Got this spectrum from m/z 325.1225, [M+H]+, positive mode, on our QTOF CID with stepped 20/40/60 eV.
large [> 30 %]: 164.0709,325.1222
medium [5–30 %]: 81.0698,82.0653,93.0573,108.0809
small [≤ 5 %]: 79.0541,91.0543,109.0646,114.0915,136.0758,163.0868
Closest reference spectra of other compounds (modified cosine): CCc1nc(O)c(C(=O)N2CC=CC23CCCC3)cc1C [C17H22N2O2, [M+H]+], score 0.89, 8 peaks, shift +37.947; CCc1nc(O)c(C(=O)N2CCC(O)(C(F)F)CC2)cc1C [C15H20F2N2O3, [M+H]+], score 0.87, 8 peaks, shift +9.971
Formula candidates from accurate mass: C14H18FN4O2P (+0.3 ppm), C15H20N2O4S (+2.6 ppm), C12H24N2O4S2 (-7.8 ppm); 60 CHNOPSFCl formulas within 10 ppm
Q: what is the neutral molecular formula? C15H20N2O4S
What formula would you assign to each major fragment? 164.0709 C9H10NO2+, 163.0868 C9H11N2O+, 136.0758 C8H10NO+, 109.0646 C7H9O+, 108.0809 C7H10N+, 93.0573 C6H7N+, 82.0653 C5H8N+, 81.0698 C6H9+
Groups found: amide; sulfone; pyridine
Can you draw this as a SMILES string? c1(CC)nc(O)c(C(=O)N2CC(C3CS(=O)(=O)C3)C2)cc1C
